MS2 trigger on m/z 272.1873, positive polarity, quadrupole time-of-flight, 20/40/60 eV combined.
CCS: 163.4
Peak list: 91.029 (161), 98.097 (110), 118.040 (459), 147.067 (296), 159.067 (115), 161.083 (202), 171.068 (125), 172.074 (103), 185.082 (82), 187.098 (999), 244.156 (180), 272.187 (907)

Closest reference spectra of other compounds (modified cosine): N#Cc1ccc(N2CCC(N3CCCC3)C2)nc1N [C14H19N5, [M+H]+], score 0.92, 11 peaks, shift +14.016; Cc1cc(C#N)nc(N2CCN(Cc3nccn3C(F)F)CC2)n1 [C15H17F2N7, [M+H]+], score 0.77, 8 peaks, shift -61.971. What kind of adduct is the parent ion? [M+H]+. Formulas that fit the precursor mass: C15H21N5 (+1.2 ppm), C12H22FN5O (-3.0 ppm), C9H23F2N5O2 (-7.2 ppm); 5 CHNOPSFCl formulas within 10 ppm. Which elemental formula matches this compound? C15H21N5. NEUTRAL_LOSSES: C5H11N (piperidine) to 187.098. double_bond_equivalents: 8. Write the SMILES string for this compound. N#Cc1ccc(N2CCC(N3CCCCC3)C2)nc1N. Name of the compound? 2-amino-6-[3-(piperidin-1-yl)pyrrolidin-1-yl]pyridine-3-carbonitrile.
